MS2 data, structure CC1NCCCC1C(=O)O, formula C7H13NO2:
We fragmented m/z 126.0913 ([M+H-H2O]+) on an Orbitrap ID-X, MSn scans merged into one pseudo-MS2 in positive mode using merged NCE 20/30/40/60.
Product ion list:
mz,intensity,formula
98.0962,100,C6H12N+
126.0910,30,C7H12NO+
56.0493,19,C3H6N+
70.0649,15,C4H8N+
58.0649,15,C3H8N+
55.0540,13,C4H7+
82.0648,9,C5H8N+
55.0176,6,C3H3O+
69.0696,4,C5H9+
42.0337,3,C2H4N+
44.0493,3,C2H6N+
83.0728,3,C5H9N+
